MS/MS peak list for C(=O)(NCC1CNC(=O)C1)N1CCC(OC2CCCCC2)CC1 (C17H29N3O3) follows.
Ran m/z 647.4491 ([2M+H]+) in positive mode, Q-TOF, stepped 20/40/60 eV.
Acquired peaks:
84.082 77
102.092 22
110.061 89
128.071 226
141.067 26
184.170 24
224.140 297
242.151 236
324.229 999
647.449 58
